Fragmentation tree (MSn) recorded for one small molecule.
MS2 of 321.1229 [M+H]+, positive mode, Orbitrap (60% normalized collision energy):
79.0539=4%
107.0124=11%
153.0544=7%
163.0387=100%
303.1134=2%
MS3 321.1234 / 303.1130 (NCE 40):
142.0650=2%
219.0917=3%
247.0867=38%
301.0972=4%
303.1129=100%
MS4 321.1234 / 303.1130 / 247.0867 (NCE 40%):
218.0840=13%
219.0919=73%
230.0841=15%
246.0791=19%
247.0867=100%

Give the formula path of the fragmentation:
C19H17N2O3+, minus H2O gives C19H15N2O2+, minus C3H4O gives C16H11N2O+
What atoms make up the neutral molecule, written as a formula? C19H16N2O3. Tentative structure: Cc1ccc2cccc(NC(=O)c3ccc4c(c3)OCCO4)c2n1.
